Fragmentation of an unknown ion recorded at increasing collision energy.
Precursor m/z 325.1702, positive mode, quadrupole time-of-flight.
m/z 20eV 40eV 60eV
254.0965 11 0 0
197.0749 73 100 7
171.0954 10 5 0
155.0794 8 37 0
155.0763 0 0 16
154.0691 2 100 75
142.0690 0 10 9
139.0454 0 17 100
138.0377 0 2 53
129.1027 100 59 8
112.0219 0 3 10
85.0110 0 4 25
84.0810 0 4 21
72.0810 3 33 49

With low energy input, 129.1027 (C6H13N2O+) is the prominent product ion; with high energy input, 139.0454 (C7H9NS+) is.
1. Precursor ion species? [M+H]+
2. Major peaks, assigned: 254.0965 C11H16N3O2S+, 197.0749 C9H13N2OS+, 155.0763 C8H13NS+, 154.0691 C8H12NS+, 139.0454 C7H9NS+, 138.0377 C7H8NS+, 129.1027 C6H13N2O+, 84.0810 C5H10N+
3. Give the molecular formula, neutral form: C15H24N4O2S
4. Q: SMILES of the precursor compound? CC(C)c1nc(CCNC(=O)NCC(=O)N2CCCC2)cs1
